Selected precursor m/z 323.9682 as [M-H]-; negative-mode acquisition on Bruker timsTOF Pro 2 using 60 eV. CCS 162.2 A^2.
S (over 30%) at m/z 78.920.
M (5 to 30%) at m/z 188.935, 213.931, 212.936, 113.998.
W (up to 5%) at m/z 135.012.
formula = C13H9BrFNO3
smiles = O=C(NC1COc2cc(F)c(Br)cc21)c1ccco1
name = N-(5-bromo-6-fluoro-2,3-dihydro-1-benzofuran-3-yl)furan-2-carboxamide
